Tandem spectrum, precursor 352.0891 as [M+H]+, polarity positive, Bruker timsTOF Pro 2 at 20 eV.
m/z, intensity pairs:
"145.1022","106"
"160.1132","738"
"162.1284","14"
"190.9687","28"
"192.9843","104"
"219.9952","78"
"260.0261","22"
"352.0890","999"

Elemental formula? C16H18ClN3O2S
Candidate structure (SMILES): Cc1ccccc1C1CCN(S(=O)(=O)c2cc(Cl)cnc2N)C1
So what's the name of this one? 5-chloro-3-{[3-(2-methylphenyl)pyrrolidin-1-yl]sulfonyl}pyridin-2-amine
